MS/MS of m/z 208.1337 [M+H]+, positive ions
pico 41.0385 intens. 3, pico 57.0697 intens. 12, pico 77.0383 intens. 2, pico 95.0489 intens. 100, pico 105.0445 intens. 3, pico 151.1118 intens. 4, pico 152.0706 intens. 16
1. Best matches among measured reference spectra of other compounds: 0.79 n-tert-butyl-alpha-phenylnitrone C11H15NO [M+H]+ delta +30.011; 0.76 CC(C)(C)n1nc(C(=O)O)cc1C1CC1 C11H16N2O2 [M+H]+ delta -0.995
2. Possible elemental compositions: C5H17N7S (-0.9 ppm), C12H17NO2 (+2.4 ppm), C9H18FNO3 (-3.1 ppm)
3. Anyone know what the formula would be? C12H17NO2
4. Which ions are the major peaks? 152.0706 C8H10NO2+; 95.0489 C6H7O+; 57.0697 C4H9+
5. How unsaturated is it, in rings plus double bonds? 5
6. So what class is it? Benzene and substituted derivatives / Phenyl methylcarbamates
7. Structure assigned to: Fenobucarb
8. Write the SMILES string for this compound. CCC(C)c1ccccc1OC(=O)NC
9. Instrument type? Orbitrap ID-X
10. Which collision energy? stepped or merged NCE 15/20/60
